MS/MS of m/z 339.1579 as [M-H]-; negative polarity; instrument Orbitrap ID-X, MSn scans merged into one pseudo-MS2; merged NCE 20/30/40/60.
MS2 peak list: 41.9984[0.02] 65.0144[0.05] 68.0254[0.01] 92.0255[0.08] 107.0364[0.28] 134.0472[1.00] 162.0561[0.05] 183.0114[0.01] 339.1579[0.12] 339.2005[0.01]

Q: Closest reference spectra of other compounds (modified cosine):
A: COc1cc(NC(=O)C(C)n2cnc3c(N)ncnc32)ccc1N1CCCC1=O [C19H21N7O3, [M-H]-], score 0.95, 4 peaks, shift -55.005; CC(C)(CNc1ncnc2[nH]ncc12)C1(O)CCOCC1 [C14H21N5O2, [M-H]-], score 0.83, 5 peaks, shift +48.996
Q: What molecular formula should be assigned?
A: C17H20N6O2
Q: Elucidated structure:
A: COc1c(C)ccc(NC(=O)C(C)n2cnc3c(N)ncnc32)c1C
